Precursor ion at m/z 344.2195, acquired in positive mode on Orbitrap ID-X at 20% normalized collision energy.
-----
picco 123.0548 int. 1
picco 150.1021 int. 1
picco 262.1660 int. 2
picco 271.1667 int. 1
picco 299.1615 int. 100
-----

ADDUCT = [M+H]+
FORMULA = C17H25N7O
FRAGMENTS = 299.1615 C15H19N6O+
NEUTRAL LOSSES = C2H7N (dimethylamine or ethylamine) to 299.1615
SMILES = CN(C)C(C(=O)N1CCCC(c2ccnc(N)n2)C1)c1cncn1C
